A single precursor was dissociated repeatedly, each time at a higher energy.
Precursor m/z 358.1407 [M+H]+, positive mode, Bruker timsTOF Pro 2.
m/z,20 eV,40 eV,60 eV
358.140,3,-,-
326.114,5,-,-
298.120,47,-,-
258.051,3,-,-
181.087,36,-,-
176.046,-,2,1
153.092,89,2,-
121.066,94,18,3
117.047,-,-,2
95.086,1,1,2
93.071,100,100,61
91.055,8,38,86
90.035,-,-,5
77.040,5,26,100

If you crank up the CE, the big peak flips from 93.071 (C7H9+) to 77.040 (C6H5+).
Question: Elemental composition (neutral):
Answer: C18H19N3O5
Question: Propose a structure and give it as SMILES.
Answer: COC(=O)C1(C(=O)Nc2cccc(-c3noc(=O)[nH]3)c2)CC2(CCC2)C1
